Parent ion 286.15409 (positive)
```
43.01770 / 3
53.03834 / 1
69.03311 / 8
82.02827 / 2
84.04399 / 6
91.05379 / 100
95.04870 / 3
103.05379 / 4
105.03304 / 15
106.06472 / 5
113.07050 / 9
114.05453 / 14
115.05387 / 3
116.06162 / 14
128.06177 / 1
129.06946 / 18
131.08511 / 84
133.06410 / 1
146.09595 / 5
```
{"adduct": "[M+H]+", "formula": "C16H19N3O2", "fragments": "131.08511 C10H11+, 129.06946 C10H9+, 116.06162 C9H8+, 113.07050 C5H9N2O+, 91.05379 C7H7+", "smiles": "Cc1cc(CNC(=O)N2CCCC2c2ccccc2)no1", "instrument": "Orbitrap ID-X", "collision_energy": "NCE 60%"}
